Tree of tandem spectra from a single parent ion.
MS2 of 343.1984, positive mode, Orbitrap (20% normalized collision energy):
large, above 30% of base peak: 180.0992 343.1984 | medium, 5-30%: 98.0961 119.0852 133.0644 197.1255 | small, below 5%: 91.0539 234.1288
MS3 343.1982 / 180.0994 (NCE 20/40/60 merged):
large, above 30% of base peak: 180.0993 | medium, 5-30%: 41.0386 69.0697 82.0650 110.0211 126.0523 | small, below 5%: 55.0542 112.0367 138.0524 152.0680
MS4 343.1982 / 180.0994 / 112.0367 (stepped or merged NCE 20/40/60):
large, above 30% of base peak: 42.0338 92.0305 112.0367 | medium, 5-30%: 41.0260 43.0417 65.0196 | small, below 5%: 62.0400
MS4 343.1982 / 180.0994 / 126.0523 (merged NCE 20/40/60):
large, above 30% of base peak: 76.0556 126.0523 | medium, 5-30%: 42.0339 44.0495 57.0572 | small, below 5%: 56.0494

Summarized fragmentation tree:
C18H26F3N2O+, minus C10H13NO gives C8H13F3N+, minus C5H8 gives C3H5F3N+
C18H26F3N2O+, minus C10H13NO gives C8H13F3N+, minus C4H6 gives C4H7F3N+
{"adduct": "[M+H]+", "formula": "C18H25F3N2O", "smiles": "c1cccc(C(CC)C(=O)NCC2CCN(CC(F)(F)F)CC2)c1"}
